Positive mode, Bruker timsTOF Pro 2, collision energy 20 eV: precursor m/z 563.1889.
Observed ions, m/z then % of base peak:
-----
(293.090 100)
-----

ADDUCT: [2M+Na]+
FORMULA: C15H14N2O3
PRECURSOR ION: C30H28N4NaO6+
FRAGMENTS: 293.090 C15H14N2NaO3+
